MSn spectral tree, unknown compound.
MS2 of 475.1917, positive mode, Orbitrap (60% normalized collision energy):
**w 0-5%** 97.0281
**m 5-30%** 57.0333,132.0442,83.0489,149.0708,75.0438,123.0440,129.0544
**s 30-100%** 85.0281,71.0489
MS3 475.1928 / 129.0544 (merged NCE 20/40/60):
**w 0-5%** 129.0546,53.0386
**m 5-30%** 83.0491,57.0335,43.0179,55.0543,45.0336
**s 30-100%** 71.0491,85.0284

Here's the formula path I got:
C20H31N2O11+, minus C14H22N2O8 gives C6H9O3+
Question: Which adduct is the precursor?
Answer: [M+NH4]+
Question: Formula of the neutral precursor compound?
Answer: C20H27NO11
Question: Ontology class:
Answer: Carbohydrates and carbohydrate conjugates
Question: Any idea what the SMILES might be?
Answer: C1(CO)OC(OC(C#N)c2ccc(O)cc2)C(OC2OC(C)C(O)C(O)C2O)C(O)C1O
